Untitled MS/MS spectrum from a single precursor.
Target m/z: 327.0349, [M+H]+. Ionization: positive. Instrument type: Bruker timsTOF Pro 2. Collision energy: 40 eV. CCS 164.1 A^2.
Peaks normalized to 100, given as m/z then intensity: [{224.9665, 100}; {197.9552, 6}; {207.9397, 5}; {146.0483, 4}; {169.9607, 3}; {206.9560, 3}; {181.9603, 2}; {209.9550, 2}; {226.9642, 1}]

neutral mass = 326.0266
precursor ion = C13H16BrN2O3+
formula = C13H15BrN2O3
smiles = c1cc(Br)cc2ncn(CC(O)COCC)c(=O)c12
